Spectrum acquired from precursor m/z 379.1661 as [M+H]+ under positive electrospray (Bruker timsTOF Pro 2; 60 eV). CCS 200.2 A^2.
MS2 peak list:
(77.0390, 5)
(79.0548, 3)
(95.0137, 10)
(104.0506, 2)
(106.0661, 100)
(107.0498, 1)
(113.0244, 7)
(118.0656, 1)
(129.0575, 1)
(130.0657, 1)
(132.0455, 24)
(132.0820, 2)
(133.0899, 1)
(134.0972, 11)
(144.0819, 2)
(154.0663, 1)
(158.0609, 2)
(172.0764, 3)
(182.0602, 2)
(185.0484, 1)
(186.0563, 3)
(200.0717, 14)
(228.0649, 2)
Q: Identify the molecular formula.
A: C22H22N2O4
Q: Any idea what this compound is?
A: 1-({4-[2-oxo-2-(1,2,3,4-tetrahydroquinolin-1-yl)ethyl]phenyl}carbamoyl)cyclopropane-1-carboxylic acid
Q: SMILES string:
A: c1(CC(=O)N2CCCc3ccccc32)ccc(NC(=O)C2(C(=O)O)CC2)cc1
